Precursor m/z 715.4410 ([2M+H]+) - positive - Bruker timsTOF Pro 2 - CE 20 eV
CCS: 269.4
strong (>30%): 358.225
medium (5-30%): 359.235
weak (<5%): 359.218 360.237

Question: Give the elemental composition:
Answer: C19H27N5O2
